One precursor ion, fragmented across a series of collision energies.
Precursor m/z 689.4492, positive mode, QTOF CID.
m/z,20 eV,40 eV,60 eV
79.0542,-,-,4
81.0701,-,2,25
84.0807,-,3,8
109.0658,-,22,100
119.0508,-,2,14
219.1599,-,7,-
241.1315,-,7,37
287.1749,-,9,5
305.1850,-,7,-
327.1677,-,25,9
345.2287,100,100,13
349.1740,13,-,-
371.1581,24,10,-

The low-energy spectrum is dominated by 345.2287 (C19H29N4O2+), the high-energy spectrum by 109.0658 (C7H9O+).
Q: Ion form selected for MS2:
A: [2M+H]+
Q: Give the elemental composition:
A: C19H28N4O2
Q: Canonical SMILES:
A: CCn1cc(CC(=O)NC2CCN(C(=O)C34CCCC3C4)CC2)cn1
